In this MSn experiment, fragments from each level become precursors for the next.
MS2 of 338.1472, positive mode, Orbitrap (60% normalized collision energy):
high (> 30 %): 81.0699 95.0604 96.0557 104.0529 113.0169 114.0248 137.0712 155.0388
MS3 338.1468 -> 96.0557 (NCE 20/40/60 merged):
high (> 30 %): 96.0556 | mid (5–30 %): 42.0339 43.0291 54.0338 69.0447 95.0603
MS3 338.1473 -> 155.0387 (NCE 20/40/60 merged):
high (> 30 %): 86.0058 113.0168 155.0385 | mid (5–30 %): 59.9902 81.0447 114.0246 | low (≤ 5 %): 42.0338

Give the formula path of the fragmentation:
C15H24N5S2+ -(C10H17NS)-> C5H7N4S+
- What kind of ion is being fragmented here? [M+H]+
- Molecular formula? C15H23N5S2
- Compound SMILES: N1(C2(CNc3nn4cc(C)nc4s3)CCCC2)CCSCC1
